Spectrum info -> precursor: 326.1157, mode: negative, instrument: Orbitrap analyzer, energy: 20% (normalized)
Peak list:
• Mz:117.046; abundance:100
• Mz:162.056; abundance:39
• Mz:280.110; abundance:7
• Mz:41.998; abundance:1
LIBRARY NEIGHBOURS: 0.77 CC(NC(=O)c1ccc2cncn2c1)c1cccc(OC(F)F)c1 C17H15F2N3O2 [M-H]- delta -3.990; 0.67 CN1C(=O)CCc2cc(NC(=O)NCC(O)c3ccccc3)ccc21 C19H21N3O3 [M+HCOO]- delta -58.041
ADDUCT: [M+HCOO]-
CANDIDATE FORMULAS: C11H18F3N3S (+0.5 ppm), C7H17FN7O2P (+3.4 ppm), C16H15N3O2 (+3.8 ppm), C10H17F2N3O4 (-4.3 ppm), C8H16F5N3O2 (+4.4 ppm); 11 CHNOPSFCl formulas within 5 ppm
FORMULA: C16H15N3O2
FRAGMENTS: 280.110 C16H14N3O2-; 162.056 C9H8NO2-; 117.046 C7H5N2-
RDBE: 11
SMILES: N#Cc1ccc(NC(=O)NCC(O)c2ccccc2)cc1
